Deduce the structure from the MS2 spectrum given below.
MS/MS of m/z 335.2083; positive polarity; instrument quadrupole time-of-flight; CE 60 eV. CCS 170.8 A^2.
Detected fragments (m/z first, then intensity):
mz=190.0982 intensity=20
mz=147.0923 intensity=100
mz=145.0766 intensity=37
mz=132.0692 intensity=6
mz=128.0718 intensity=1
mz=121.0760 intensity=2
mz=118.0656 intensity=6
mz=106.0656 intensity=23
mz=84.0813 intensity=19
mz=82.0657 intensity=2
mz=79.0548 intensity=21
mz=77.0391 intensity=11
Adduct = [M+H]+
Neutral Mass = 334.2005
Fragments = 190.0982 C10H12N3O+; 147.0923 C9H11N2+; 145.0766 C9H9N2+; 132.0692 C8H8N2+; 106.0656 C7H8N+; 84.0813 C5H10N+; 79.0548 C6H7+; 77.0391 C6H5+
Diagnostic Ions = 84.0813 = tetrahydropyridinium (piperidine type)
Formula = C17H26N4O3
Groups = alcohol, urea, piperidine, pyrimidine
Smiles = Cc1ncc2c(n1)CCC(NC(=O)N1CCCC(OCCO)C1)C2
